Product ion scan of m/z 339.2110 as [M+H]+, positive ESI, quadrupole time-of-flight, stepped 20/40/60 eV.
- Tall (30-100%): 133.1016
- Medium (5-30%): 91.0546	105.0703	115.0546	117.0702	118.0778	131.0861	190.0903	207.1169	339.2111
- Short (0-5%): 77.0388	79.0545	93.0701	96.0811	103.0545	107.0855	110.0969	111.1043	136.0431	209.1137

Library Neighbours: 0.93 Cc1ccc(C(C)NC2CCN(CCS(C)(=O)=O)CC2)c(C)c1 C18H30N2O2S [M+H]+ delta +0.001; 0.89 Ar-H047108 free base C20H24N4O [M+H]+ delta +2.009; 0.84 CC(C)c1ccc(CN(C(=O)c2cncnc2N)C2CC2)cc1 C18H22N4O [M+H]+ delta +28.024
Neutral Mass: 338.2028
Formula: C18H30N2O2S
Diagnostic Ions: 91.0546 = benzyl/tropylium
Groups: sulfone, secondary amine, tertiary amine, benzene ring, piperidine
Smiles: Cc1cc(C)cc(C(C)NC2CCN(CCS(C)(=O)=O)CC2)c1
